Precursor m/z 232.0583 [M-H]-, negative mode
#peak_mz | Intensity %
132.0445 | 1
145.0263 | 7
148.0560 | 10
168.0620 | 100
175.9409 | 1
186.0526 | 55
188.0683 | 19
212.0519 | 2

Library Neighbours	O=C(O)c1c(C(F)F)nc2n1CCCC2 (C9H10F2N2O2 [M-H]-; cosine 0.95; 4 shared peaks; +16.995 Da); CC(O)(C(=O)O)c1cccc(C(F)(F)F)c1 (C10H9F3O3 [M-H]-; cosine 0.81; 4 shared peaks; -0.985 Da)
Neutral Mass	233.0664
Candidate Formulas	C8H15N3OS2 (-0.3 ppm), C13H9F2NO (+1.5 ppm), C10H10F3NO2 (-3.4 ppm), C5H13F2N3O3S (+4.3 ppm); 7 CHNOPSFCl formulas within 5 ppm
Formula	C10H10F3NO2
Neutral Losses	CO2 (carbon dioxide) to 188.0683; CH2O2 (formic acid (or H2O + CO)) to 186.0526
Smiles	CNC(C(=O)O)c1ccc(C(F)(F)F)cc1
Instrument	Orbitrap ID-X
Collision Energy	NCE 20%
